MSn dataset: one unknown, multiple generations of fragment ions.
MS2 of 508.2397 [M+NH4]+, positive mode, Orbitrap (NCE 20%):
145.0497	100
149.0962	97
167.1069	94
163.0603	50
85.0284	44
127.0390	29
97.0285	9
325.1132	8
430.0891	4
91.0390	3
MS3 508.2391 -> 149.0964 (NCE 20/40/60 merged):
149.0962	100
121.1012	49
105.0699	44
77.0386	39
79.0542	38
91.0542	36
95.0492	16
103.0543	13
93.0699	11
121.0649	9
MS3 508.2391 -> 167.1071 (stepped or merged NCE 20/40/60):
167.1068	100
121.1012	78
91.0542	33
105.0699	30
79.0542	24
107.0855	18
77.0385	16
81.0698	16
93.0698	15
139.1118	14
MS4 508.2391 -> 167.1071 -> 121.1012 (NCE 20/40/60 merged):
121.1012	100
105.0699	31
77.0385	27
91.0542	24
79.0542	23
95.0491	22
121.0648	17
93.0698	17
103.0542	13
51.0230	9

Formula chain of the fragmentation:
C22H38NO12+ -(C12H25NO11)-> C10H13O+
C22H38NO12+ -(C12H23NO10)-> C10H15O2+ -(CH2O2)-> C9H13+
Deduce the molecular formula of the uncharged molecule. C22H34O12. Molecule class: Organic oxygen compounds > Organooxygen compounds > Carbohydrates and carbohydrate conjugates. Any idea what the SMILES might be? CC1=C(C(=O)OC2OC(COC3OC(CO)C(O)C(O)C3O)C(O)C(O)C2O)C(C)(C)CC=C1. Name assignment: jasminoside R.
